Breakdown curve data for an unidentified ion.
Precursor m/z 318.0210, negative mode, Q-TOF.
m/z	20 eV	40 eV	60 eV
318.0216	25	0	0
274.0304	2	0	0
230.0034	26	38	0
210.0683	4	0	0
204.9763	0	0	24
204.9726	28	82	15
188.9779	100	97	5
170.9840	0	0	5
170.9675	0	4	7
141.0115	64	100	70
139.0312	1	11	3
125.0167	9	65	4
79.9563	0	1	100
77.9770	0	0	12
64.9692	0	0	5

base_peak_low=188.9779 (C7H6ClO2S-); base_peak_high=79.9563 (O3S-)
{"adduct": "[M-H]-", "formula": "C12H14ClNO5S", "smiles": "Cc1ccc(Cl)cc1S(=O)(=O)N1CCOCC1C(=O)O"}
